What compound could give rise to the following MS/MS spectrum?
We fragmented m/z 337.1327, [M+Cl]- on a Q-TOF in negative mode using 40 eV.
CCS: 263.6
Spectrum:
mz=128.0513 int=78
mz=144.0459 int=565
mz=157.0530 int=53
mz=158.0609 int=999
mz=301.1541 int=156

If [M+Cl]- is correct, the neutral compound is 337.1327 - 34.9694 = 302.1633 Da.
Mass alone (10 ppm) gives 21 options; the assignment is C17H22N2O3, error +0.8 ppm, RDBE 8.
Which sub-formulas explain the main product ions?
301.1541 C17H21N2O3-, loss of hydrogen chloride (ClH)
158.0609 C10H8NO-, loss of C7H14ClNO2
144.0459 C9H6NO-, loss of C8H16ClNO2
128.0513 C9H6N-, loss of C8H16ClNO3
The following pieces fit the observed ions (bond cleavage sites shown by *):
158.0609 *Cn1ccc(=O)c2ccccc21
144.0459 *n1ccc(=O)c2ccccc21
All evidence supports C17H22N2O3 with the connectivity CC(C)(O)C(C)(C)NC(=O)Cn1ccc(=O)c2ccccc21.
